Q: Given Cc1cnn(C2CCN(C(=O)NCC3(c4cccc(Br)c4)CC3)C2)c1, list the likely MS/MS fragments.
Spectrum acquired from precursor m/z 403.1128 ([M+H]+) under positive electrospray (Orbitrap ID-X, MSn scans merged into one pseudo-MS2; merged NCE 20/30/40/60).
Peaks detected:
mz,intensity,formula
178.0974,100,C9H12N3O+
135.0916,29,C8H11N2+
152.1181,24,C8H14N3+
83.0603,21,C4H7N2+
70.0650,20,C4H8N+
95.0603,11,C5H7N2+
53.0386,10,C4H5+
68.0494,7,C4H6N+
403.1124,7,C19H24BrN4O+
130.0776,7,C10H10+
195.1239,7,C9H15N4O+
41.0386,6,C3H5+
96.0443,6,C5H6NO+
94.0650,4,C6H8N+
129.0697,4,C10H9+
108.0807,4,C7H10N+
